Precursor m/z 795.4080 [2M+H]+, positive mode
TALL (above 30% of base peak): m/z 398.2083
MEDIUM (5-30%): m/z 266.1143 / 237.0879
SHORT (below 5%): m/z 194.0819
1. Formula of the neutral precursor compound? C22H27N3O4
2. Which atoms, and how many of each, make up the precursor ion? C44H55N6O8+
3. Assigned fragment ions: 398.2083 C22H28N3O4+; 266.1143 C12H16N3O4+
4. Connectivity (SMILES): COc1cc(CNC(=O)N2CC(C)(C)C2c2ccccc2)ccc1OCC(N)=O
5. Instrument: Bruker timsTOF Pro 2
6. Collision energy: 20 eV
7. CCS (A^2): 275.3
